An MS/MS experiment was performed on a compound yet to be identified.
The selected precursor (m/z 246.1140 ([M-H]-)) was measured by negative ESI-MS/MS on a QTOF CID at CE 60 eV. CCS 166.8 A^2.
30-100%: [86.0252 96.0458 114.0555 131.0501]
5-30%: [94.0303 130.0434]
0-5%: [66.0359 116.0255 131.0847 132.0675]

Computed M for [M-H]-: 246.1140 + 1.0073 = 247.1213
The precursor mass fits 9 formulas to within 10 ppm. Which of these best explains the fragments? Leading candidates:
C7H17N7OS -1.0 ppm, 85%
C14H17NO3 +1.8 ppm, 100%
C11H18FNO4 -2.9 ppm, 85%
C8H18N5O2P +5.9 ppm, 99%
C7H14FN7O2 +8.0 ppm, 100%
Tie-break: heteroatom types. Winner C14H17NO3 (+1.8 ppm, RDBE 7); runner-up C7H14FN7O2 needs more element kinds.
Annotated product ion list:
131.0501 C9H7O-, loss of C5H9NO2
130.0434 C9H6O-, loss of C5H10NO2
114.0555 C5H8NO2-, loss of C9H8O
96.0458 C5H6NO-, loss of C9H10O2
94.0303 C5H4NO-, loss of C9H12O2
86.0252 C3H4NO2-, loss of C11H12O
Parts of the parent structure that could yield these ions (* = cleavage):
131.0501 *C(=O)Cc1ccc(C)cc1
114.0555 *NC1(C(=O)O)CCC1
Identity: 1-[2-(4-methylphenyl)acetamido]cyclobutane-1-carboxylic acid, C14H17NO3, structure Cc1ccc(CC(=O)NC2(C(=O)O)CCC2)cc1.
